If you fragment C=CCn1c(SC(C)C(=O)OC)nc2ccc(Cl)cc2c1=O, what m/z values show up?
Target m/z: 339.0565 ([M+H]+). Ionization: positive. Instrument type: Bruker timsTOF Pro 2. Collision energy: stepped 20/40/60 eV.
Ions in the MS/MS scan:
#mz  Rel. Int. (%)  ion
117.058  10
145.053  6
154.006  6
180.021  55
195.963  16  C8H3ClNOS+
208.017  8
236.989  15  C10H6ClN2OS+
238.999  23
241.002  7
253.020  7  C11H10ClN2OS+
279.036  9  C13H12ClN2OS+
307.031  63  C14H12ClN2O2S+
339.057  100  C15H16ClN2O3S+
Ion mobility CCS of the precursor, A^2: 172.0
